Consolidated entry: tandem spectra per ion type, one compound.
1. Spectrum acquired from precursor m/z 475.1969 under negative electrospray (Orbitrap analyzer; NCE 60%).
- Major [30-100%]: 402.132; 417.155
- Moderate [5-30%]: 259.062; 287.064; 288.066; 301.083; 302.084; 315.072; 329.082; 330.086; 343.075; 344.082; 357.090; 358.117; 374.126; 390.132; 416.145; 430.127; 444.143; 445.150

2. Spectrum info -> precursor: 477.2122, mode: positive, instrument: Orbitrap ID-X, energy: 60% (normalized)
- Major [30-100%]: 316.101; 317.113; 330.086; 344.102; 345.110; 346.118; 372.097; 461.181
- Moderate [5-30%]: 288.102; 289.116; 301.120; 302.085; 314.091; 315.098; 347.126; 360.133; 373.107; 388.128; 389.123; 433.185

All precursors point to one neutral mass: 476.2042 from 475.1969 as [M-H]-, 476.2049 from 477.2122 as [M+H]+.
- Formula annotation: C26H28N4O5
- Determine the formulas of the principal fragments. from the [M+H]+ precursor, 461.181 C25H25N4O5+; 388.128 C22H18N3O4+; 372.097 C21H14N3O4+; 346.118 C20H16N3O3+; 344.102 C20H14N3O3+
- Superclass/class: Phenylpyridines
- 2D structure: COCCCNC(=O)c1cc(-c2ccc(OC)c(OC)c2)nc2n[nH]c(-c3ccc(OC)cc3)c12
